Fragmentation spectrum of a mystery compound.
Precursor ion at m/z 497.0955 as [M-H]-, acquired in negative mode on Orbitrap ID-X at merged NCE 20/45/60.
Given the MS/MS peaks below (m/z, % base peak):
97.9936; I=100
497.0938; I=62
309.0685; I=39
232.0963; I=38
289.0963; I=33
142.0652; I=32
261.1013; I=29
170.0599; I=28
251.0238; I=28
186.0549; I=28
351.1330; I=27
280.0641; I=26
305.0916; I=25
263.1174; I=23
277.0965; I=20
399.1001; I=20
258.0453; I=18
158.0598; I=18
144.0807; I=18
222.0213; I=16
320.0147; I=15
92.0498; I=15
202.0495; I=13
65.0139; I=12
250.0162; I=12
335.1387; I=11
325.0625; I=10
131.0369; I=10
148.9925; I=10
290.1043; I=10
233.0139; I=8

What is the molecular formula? C23H22N4O5S2
Structure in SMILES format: CCOC(=O)C1(C)C=C(Nc2ccc(S(=O)(=O)Nc3nccs3)cc2)C(=O)N1c1ccccc1
